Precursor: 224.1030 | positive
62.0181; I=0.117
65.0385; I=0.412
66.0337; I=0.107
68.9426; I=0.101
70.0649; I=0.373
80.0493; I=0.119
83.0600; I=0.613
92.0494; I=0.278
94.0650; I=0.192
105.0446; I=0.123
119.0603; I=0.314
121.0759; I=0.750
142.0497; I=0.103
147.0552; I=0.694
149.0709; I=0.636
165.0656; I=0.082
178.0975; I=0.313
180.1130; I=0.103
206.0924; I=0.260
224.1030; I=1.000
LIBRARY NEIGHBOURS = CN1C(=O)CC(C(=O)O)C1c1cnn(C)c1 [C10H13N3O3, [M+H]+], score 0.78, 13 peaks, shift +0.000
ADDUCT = [M+H]+
NEUTRAL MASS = 223.0957
FORMULA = C10H13N3O3
FRAGMENTS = 178.0975 C9H12N3O+; 149.0709 C8H9N2O+; 147.0552 C8H7N2O+; 121.0759 C7H9N2+; 119.0603 C7H7N2+; 92.0494 C6H6N+; 83.0600 C4H7N2+; 70.0649 C4H8N+
SMILES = CN1C(=O)CC(C(=O)O)C1c1ccnn1C
INSTRUMENT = Orbitrap ID-X, MSn scans merged into one pseudo-MS2
COLLISION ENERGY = NCE 20/30/40/60 merged
